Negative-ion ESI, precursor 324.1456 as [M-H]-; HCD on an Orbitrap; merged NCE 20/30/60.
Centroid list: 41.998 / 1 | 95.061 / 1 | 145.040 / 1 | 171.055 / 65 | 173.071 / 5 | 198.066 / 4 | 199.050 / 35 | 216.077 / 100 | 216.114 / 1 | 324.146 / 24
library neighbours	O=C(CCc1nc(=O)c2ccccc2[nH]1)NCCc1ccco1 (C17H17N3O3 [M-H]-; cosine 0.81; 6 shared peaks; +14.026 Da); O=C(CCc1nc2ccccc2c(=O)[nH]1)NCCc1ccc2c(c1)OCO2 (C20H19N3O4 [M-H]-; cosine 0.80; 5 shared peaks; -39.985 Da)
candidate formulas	C12H20ClN9 (-0.4 ppm), C13H24FNO7 (-2.5 ppm), C9H20F5N5O2 (-2.6 ppm), C17H19N5O2 (-3.1 ppm), C9H21ClFN9O (-4.0 ppm); 15 CHNOPSFCl formulas within 5 ppm
formula	C17H19N5O2
smiles	Cc1n[nH]c(C)c1CNC(=O)CCc1nc(=O)c2ccccc2[nH]1
